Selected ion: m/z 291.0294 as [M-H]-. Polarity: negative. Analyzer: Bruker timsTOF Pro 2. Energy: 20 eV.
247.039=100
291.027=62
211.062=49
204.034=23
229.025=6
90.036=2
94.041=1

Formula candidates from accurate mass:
C12H9ClN4O3 (+1.2 ppm), C12H17ClO2S2 (+2.8 ppm), C11H17O3PS2 (+3.4 ppm), C10H5FN6O4 (+3.6 ppm), C13H9F5S (+7.4 ppm); 69 CHNOPSFCl formulas within 10 ppm
Molecular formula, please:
C12H9ClN4O3
Exam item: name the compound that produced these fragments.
3-(3-aminopyrazine-2-amido)-5-chlorobenzoic acid
Structure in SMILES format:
Nc1nccnc1C(=O)Nc1cc(Cl)cc(C(=O)O)c1
